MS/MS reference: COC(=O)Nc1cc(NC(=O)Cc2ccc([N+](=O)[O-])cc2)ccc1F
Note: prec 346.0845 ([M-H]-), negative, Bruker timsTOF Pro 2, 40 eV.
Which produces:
strong (>30%): 162.0204 136.0406 [C7H6NO2-]
medium (5-30%): 183.0572 [C8H8FN2O2-] 151.0307 132.0223 124.0443 [C6H5FN2-]
weak (<5%): 177.0101 [C8H2FN2O2-] 104.0385 [C6H4N2-] 104.0263
CCS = 185.2
